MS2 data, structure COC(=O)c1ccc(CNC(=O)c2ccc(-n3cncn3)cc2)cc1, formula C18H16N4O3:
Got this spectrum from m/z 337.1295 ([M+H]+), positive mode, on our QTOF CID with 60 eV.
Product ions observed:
76.0307 ; intensité 0.06 C6H4+ / 77.0389 ; intensité 0.15 C6H5+ / 89.0391 ; intensité 0.08 C7H5+ / 90.0342 ; intensité 0.17 C6H4N+ / 90.0470 ; intensité 0.08 C7H6+ / 91.0418 ; intensité 0.09 C6H5N+ / 91.0544 ; intensité 0.19 C7H7+ / 106.0418 ; intensité 0.04 / 117.0453 ; intensité 0.07 / 118.0293 ; intensité 0.21 C7H4NO+ / 118.0414 ; intensité 0.07 / 118.0528 ; intensité 0.09 / 121.0652 ; intensité 1.00 C8H9O+ / 144.0564 ; intensité 0.07 C8H6N3+ / 145.0400 ; intensité 0.20 / 145.0638 ; intensité 0.55 / 149.0607 ; intensité 0.08 C9H9O2+ / 171.0671 ; intensité 0.17 C9H7N4+ / 172.0510 ; intensité 0.22 C9H6N3O+ / 180.0820 ; intensité 0.03 C13H10N+
